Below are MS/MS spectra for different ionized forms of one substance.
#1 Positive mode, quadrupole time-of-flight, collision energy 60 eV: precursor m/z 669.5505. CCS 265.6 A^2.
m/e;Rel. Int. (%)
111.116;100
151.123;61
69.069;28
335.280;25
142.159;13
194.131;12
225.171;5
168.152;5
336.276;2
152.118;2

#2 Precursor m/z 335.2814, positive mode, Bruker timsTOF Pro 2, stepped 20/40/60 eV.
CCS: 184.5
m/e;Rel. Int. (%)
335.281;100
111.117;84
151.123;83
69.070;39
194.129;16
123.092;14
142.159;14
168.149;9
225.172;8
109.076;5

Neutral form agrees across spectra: 334.2716 from 669.5505 as [2M+H]+; 334.2741 from 335.2814 as [M+H]+.
FORMULA	C19H34N4O
FRAGMENTS	from the [M+H]+ precursor, 194.129 C10H16N3O+, 151.123 C9H15N2+, 123.092 C7H11N2+, 111.117 C8H15+, 69.070 C5H9+
SMILES	Cc1nn(C)c(C)c1CC(C)NC(=O)N(C)C(C)C1CCCCC1
